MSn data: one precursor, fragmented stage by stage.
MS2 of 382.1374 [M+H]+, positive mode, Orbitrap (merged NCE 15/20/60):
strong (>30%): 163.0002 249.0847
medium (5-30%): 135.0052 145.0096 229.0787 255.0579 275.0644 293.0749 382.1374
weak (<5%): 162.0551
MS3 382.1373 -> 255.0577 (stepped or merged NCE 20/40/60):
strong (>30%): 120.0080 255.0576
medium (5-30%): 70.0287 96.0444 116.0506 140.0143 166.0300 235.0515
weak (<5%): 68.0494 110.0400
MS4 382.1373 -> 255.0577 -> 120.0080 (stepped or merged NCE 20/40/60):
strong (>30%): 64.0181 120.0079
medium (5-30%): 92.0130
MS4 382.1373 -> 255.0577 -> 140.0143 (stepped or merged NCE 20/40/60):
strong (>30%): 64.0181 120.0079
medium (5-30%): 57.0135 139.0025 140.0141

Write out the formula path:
C18H19F3N3O3+ -(C7H10FN)-> C11H9F2N2O3+ -(C5H7F2NO)-> C6H2NO2+
C18H19F3N3O3+ -(C7H10FN)-> C11H9F2N2O3+ -(C5H6FNO)-> C6H3FNO2+
FORMULA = C18H18F3N3O3
SMILES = Cc1ccc(NC(=O)N2CCN(C(=O)c3ccoc3C(F)(F)F)CC2)cc1
